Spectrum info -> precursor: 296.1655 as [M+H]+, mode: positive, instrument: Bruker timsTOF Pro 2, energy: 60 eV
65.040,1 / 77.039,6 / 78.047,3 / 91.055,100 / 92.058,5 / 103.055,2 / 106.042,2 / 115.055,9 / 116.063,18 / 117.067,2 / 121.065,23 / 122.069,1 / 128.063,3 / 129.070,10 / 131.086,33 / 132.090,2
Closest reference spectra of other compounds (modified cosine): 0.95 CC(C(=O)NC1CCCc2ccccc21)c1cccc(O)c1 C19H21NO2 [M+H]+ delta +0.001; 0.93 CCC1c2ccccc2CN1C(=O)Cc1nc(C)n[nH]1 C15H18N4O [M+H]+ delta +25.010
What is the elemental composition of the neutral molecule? C19H21NO2
Diagnostic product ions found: 91.055 = benzyl/tropylium; 77.039 = phenyl
How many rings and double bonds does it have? 10
Can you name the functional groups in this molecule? amide, methoxy, benzene ring
Please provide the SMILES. COc1cccc(CC(=O)NC2CCCc3ccccc32)c1
Compound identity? 2-(3-methoxyphenyl)-N-(1,2,3,4-tetrahydronaphthalen-1-yl)acetamide
